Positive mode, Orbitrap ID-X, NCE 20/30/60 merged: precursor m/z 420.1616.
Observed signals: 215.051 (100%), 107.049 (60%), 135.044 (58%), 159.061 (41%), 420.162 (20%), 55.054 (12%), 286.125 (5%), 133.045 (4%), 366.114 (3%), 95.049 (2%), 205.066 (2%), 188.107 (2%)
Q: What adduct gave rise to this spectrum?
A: [M+H]+
Q: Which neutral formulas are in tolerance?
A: C20H26ClN5OS (-0.8 ppm), C17H21N7O6 (-2.4 ppm), C25H22FNO4 (+2.5 ppm), C18H25N7OS2 (-4.5 ppm); 71 CHNOPSFCl formulas within 5 ppm
Q: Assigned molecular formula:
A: C25H22FNO4
Q: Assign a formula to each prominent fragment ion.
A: 215.051 C13H8FO2+; 135.044 C8H7O2+; 107.049 C7H7O+
Q: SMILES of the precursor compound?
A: O=C(O)c1ccc(CN(CC2CC2)C(=O)c2ccc(Oc3ccccc3F)cc2)cc1
